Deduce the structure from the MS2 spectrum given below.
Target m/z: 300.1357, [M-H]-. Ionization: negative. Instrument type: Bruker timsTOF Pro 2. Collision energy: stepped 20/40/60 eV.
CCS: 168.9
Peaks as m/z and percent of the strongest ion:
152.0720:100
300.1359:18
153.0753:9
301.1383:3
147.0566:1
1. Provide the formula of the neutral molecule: C16H19N3O3
2. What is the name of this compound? 3-(1,3-dioxo-octahydro-1H-isoindol-2-yl)-N-(pyridin-4-yl)propanamide
3. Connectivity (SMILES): O=C(CCN1C(=O)C2CCCCC2C1=O)Nc1ccncc1
